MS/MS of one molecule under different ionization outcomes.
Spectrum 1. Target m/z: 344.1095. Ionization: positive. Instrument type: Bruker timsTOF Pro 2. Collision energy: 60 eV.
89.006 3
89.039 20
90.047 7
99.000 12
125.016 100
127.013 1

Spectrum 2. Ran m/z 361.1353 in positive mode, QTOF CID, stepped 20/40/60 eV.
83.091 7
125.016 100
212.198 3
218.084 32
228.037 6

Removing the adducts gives 343.1022 from 344.1095 as [M+H]+, 343.1015 from 361.1353 as [M+NH4]+.
Write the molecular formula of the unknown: C16H22ClNO3S
Top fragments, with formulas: from the [M+NH4]+ precursor, 218.084 C9H16NO3S+; 125.016 C7H6Cl+
SMILES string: CCN(Cc1cccc(Cl)c1)C(=O)C(C)(C)S(=O)(=O)C1CC1
